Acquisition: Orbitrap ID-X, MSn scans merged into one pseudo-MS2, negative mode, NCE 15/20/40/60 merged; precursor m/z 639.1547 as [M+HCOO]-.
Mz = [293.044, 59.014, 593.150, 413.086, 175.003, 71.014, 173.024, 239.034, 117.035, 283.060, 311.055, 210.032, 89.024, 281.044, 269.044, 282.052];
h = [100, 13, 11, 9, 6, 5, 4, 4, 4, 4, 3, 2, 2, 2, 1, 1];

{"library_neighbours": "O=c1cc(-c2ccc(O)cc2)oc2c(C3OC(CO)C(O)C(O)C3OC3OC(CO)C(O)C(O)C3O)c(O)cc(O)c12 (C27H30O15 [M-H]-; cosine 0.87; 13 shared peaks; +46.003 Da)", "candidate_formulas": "C30H28F2N4O3S2 (-1.0 ppm), C24H22N10O9 (-1.1 ppm), C27H30O15 (-3.3 ppm), C15H28ClF5N8O9 (-3.9 ppm), C21H37Cl2F4O8P (+4.3 ppm); 450 CHNOPSFCl formulas within 5 ppm", "formula": "C27H30O15", "precursor_ion": "C28H31O17-", "class": "Flavonoids / Flavonoid glycosides", "np_class": "Shikimates and Phenylpropanoids > Flavonoids", "smiles": "o1c(-c2ccc(O)cc2)cc(=O)c2c(O)c(C3OC(CO)C(O)C(O)C3O)c(O)c(C3OC(CO)C(O)C(O)C3O)c12", "name": "Vicenin 2"}
